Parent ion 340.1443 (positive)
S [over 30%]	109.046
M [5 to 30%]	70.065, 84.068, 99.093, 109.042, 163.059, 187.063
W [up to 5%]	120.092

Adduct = [M+Na]+
Formula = C17H20FN3O2
Precursor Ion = C17H20FN3NaO2+
Rdbe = 9
Smiles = c1c(CN2CCN(C(=O)Cc3ccc(F)cc3)CC2)noc1C
Instrument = Bruker timsTOF Pro 2
Collision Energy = 60 eV
Ccs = 169.7
